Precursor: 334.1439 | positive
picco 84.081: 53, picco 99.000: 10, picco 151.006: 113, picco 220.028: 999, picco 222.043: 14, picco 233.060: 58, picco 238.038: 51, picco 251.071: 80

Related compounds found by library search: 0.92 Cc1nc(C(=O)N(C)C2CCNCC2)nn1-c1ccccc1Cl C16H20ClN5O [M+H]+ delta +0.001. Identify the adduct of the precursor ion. [M+H]+. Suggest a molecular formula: C16H20ClN5O. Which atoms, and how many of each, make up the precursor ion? C16H21ClN5O+. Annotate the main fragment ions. 251.071 C11H12ClN4O+; 233.060 C11H10ClN4+; 220.028 C10H7ClN3O+. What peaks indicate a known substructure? 84.081 = tetrahydropyridinium (piperidine type). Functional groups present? amide; secondary amine; benzene ring; piperidine; aryl chloride. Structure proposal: CNC1CCN(C(=O)c2nc(C)n(-c3ccc(Cl)cc3)n2)CC1. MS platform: Bruker timsTOF Pro 2. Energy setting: 40 eV. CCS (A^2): 181.1.
